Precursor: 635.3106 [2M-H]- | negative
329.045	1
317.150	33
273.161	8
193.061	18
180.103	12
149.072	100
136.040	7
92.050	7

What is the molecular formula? C17H22N2O4. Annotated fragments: 317.150 C17H21N2O4-; 273.161 C16H21N2O2-; 193.061 C9H9N2O3-; 180.103 C10H14NO2-; 149.072 C8H9N2O-. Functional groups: carboxylic acid, amide, benzene ring. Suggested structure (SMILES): O=C(CCC1CCCC1)NCC(=O)Nc1cccc(C(=O)O)c1. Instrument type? Bruker timsTOF Pro 2. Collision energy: 60 eV. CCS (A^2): 245.7.
